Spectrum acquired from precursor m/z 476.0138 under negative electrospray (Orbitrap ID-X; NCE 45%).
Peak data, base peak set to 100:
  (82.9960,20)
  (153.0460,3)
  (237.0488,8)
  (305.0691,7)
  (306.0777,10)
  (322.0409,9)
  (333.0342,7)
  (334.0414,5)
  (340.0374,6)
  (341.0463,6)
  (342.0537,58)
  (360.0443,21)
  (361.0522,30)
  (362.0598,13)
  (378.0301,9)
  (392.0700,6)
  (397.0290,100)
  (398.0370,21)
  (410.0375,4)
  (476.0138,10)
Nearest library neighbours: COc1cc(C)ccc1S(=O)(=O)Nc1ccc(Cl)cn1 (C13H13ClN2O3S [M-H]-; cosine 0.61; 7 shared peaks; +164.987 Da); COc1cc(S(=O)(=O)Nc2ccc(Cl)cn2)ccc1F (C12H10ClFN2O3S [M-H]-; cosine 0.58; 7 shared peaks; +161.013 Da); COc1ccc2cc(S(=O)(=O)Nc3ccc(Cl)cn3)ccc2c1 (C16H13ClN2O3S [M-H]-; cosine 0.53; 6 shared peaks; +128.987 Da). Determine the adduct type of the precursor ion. [M-H]-. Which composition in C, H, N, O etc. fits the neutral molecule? C20H14Cl2FN5O2S. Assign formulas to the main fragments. 398.0370 C19H11Cl2FN5-, 378.0301 C19H10Cl2N5-, 362.0598 C19H10ClFN5-, 342.0537 C19H9ClN5-. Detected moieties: aniline nitrogen, sulfonamide, benzene ring, pyridine, pyrimidine, aryl fluoride, aryl chloride. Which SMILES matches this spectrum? CS(=O)(=O)Nc1cc(-c2ccc3ncnc(Nc4ccc(F)c(Cl)c4)c3c2)cnc1Cl.
